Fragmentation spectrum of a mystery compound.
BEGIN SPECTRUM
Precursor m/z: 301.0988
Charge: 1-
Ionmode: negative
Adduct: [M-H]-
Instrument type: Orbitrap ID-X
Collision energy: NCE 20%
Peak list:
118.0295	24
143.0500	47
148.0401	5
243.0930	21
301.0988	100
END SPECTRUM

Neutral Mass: 302.1055
Precursor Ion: C19H13N2O2-
Formula: C19H14N2O2
Groups: amide; nitrile; benzene ring
Smiles: N#Cc1ccccc1NC(=O)COc1ccc2ccccc2c1
Name: N-(2-cyanophenyl)-2-(2-naphthyloxy)acetamide
